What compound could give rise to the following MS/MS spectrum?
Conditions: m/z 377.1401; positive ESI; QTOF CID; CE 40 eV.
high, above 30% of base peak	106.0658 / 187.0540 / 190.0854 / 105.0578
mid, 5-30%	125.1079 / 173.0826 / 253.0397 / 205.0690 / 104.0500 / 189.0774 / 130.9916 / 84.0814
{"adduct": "[M+H]+", "precursor_ion": "C16H21N6O3S+", "formula": "C16H20N6O3S", "smiles": "Cc1c(NS(=O)(=O)c2cn(CC(C)C)cn2)cccc1-n1cn[nH]c1=O"}
